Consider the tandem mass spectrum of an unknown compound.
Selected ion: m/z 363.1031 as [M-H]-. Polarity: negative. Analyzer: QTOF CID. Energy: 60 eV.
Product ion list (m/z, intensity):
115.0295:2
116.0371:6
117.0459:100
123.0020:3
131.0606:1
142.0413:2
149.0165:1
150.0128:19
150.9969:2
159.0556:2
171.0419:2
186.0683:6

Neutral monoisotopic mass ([M-H]-): 363.1031 + 1.0073 = 364.1104 Da
121 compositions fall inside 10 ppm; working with C18H16N6OS (-0.7 ppm; RDBE 14).
Diagnostic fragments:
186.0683 C10H8N3O-, loss of C8H7N3S
150.0128 C6H4N3S-, loss of C12H11N3O
117.0459 C7H5N2-, loss of C11H10N4OS
116.0371 C7H4N2-, loss of C11H11N4OS
Taken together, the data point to O=C(c1ccc2cc[nH]c2n1)N1CCN(c2ncnc3ccsc23)CC1 (C18H16N6OS).
